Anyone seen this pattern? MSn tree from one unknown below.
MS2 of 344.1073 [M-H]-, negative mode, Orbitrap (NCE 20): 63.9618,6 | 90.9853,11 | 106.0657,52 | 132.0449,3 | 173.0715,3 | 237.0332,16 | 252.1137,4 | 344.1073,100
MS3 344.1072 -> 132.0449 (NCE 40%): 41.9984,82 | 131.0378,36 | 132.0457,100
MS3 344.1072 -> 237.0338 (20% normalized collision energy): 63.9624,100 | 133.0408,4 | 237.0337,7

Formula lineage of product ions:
C17H18N3O3S- -(C9H12N2O2S)-> C8H6NO-
C17H18N3O3S- -(C7H9N)-> C10H9N2O3S-
{"formula": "C17H19N3O3S", "smiles": "Cc1ccc(CC(=O)Nc2cccc(N3CCCS3(=O)=O)c2)cn1"}
